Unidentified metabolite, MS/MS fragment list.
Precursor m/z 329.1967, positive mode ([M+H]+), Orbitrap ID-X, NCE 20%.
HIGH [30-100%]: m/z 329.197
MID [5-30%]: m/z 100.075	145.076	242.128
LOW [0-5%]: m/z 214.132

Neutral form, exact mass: 328.1899. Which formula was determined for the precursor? C18H25N4O2+. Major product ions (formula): 242.128 C14H16N3O+; 145.076 C9H9N2+; 100.075 C5H10NO+. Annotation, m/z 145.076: C9H9N2+. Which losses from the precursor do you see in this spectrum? C4H9NO (morpholine) to 242.128. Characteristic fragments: 100.075 = methylene-morpholinium. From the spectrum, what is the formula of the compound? C18H24N4O2. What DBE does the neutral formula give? 9. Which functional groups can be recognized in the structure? amide; tertiary amine; benzene ring; morpholine; pyrrolidine; imidazole. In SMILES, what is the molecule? O=C(Cn1c(CN2CCOCC2)nc2ccccc21)N1CCCC1.
